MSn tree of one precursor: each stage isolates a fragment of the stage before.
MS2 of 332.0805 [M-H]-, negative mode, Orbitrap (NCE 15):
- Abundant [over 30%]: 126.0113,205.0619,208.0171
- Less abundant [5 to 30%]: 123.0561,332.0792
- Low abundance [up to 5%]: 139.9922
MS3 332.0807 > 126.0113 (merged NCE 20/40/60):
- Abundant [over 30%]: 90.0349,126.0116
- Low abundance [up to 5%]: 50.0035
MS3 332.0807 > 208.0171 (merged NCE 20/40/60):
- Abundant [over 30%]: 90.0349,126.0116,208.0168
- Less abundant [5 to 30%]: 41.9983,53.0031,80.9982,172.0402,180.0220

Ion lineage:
C16H15ClN3O3- -(C10H10N2O3)-> C6H5ClN-
C16H15ClN3O3- -(C6H8N2O)-> C10H7ClNO2-
Question: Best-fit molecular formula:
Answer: C16H16ClN3O3
Question: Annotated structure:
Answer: CC(=NNC(=O)CCC(=O)Nc1ccccc1Cl)c1ccco1
